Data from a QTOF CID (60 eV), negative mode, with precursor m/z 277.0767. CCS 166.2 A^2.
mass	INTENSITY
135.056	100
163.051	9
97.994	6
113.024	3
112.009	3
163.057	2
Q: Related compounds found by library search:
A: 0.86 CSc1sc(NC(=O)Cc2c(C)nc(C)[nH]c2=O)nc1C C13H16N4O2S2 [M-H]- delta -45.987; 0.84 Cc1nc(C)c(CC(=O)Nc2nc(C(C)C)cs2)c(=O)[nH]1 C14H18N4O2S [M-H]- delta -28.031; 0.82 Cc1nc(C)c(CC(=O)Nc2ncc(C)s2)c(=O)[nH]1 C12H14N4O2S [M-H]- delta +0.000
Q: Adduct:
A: [M-H]-
Q: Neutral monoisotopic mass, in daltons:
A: 278.0837
Q: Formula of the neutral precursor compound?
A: C12H14N4O2S
Q: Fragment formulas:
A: 163.051 C8H7N2O2-, 135.056 C7H7N2O-, 97.994 C3H2N2S-
Q: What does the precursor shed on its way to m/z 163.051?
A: C4H6N2S
Q: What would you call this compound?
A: 2-(2,4-dimethyl-6-oxo-1,6-dihydropyrimidin-5-yl)-N-(4-methyl-1,3-thiazol-2-yl)acetamide
Q: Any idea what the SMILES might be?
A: Cc1csc(NC(=O)Cc2c(C)nc(C)[nH]c2=O)n1
